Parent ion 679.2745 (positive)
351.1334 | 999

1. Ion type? [2M+Na]+
2. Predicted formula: C18H20N2O4
3. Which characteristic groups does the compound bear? carboxylic acid, amide, lactam, benzene ring, pyrrolidine
4. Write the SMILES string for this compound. O=C(O)C1CC2CCC1N2C(=O)CN1C(=O)CCc2ccccc21
5. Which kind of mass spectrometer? Bruker timsTOF Pro 2
6. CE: 40 eV
7. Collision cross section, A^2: 254.1
